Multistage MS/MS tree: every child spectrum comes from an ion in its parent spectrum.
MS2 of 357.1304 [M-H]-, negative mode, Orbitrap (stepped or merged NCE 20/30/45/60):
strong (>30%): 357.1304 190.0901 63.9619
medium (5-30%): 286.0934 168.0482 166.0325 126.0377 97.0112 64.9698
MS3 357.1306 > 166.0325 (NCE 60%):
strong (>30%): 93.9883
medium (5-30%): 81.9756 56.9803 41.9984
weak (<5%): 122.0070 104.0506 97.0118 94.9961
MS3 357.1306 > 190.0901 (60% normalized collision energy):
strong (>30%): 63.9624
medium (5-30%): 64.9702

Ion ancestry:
C16H25N2O3S2- -(C8H17NO2S)-> C8H8NOS-
C16H25N2O3S2- -(C8H9NOS)-> C8H16NO2S-
1. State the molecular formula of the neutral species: C16H26N2O3S2
2. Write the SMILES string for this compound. CC(=O)NCCc1ccc(S(=O)(=O)NC2CCCCCCC2)s1
